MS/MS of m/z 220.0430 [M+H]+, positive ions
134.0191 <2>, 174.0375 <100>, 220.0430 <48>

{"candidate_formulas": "C9H3F2N5 (+0.3 ppm), C5H8F3NO5 (+1.2 ppm), C11H9NO2S (+1.5 ppm), C6H12F3NS2 (-2.8 ppm), C8H10FNO3S (-3.7 ppm); 6 CHNOPSFCl formulas within 5 ppm", "formula": "C11H9NO2S", "fragments": "174.0375 C10H8NS+", "neutral_losses": "CH2O2 (formic acid (or H2O + CO)) to 174.0375", "groups": "carboxylic acid, benzene ring, thiazole", "smiles": "O=C(O)Cc1nc(-c2ccccc2)cs1", "instrument": "Orbitrap ID-X", "collision_energy": "NCE 20%"}
